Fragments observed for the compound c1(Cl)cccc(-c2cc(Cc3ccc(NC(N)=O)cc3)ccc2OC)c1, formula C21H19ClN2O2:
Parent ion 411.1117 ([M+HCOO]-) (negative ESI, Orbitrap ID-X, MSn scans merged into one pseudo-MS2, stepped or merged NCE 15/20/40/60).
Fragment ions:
{41.9982, 55},{44.9977, 1000},{306.0678, 64},{307.0757, 44},{365.1047, 291}.
